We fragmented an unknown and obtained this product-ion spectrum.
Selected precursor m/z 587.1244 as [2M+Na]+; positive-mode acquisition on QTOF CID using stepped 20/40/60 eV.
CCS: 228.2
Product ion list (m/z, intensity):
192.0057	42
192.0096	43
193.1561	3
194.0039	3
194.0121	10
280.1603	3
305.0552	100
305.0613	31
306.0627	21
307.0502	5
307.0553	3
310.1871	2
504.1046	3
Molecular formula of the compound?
C12H14N2O4S
Deduced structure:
O=C(O)C1COCCN1C(=O)c1csc(C2CC2)n1
What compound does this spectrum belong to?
4-(2-cyclopropyl-1,3-thiazole-4-carbonyl)morpholine-3-carboxylic acid
